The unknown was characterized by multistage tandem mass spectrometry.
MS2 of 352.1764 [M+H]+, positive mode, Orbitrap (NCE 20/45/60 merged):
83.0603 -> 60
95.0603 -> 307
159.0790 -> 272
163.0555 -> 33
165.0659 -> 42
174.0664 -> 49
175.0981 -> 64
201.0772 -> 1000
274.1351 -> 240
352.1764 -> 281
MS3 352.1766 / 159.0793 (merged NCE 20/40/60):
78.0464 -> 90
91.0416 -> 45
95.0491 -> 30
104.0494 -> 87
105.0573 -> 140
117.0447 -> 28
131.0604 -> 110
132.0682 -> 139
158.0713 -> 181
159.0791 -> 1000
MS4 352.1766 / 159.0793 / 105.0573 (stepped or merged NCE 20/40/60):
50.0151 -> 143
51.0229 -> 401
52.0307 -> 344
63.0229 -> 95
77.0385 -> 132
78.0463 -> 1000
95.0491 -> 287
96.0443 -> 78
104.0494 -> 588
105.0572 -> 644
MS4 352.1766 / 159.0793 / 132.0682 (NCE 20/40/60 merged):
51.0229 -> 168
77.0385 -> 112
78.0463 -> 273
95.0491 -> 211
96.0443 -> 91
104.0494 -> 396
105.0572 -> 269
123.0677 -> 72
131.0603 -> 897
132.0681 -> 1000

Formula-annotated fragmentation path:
C19H22N5O2+, minus C10H13N2O2 gives C9H9N3+, minus C2H2N2 gives C7H7N+
C19H22N5O2+, minus C10H13N2O2 gives C9H9N3+, minus CHN gives C8H8N2+
{"formula": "C19H21N5O2", "smiles": "COc1cccc(CCNC(=O)NCc2ccc(-n3ccnc3)nc2)c1"}
